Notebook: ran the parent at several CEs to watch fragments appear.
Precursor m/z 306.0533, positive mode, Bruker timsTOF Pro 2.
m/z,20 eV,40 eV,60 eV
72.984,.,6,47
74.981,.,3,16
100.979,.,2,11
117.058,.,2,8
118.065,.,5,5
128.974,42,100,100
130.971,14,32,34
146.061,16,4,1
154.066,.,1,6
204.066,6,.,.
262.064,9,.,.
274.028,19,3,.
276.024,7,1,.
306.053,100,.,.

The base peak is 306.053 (C15H13ClNO4+) when the collision energy is low and 128.974 (C5H2ClO2+) when it is high.
{"adduct": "[M+H]+", "fragments": "274.028 C14H9ClNO3+; 146.061 C9H8NO+; 128.974 C5H2ClO2+; 100.979 C4H2ClO+; 72.984 C3H2Cl+", "formula": "C15H12ClNO4", "smiles": "COC(=O)c1ccc2c(c1)CCN2C(=O)c1ccc(Cl)o1"}
